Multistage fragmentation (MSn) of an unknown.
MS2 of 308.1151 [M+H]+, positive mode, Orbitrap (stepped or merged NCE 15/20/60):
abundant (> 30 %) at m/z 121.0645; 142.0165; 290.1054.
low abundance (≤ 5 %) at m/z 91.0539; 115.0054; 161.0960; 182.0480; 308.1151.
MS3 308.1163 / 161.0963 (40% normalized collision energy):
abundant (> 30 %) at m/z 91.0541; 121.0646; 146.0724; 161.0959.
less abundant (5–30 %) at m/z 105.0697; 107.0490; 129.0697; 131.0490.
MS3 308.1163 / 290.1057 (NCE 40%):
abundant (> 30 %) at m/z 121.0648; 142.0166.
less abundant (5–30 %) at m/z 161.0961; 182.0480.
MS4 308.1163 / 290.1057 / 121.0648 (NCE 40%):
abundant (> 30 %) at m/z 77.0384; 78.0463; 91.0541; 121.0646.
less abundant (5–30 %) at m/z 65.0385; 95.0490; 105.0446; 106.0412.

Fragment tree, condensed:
C15H19ClN3O2+, minus C4H6ClN3O gives C11H13O+
C15H19ClN3O2+, minus H2O gives C15H17ClN3O+, minus C7H8ClN3 gives C8H9O+
- Which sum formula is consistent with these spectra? C15H18ClN3O2
- Structure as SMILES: COc1ccc(CC(C)(O)CNc2ncc(Cl)cn2)cc1
- Molecule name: 1-[(5-Chloropyrimidin-2-yl)amino]-3-(4-methoxyphenyl)-2-methylpropan-2-ol
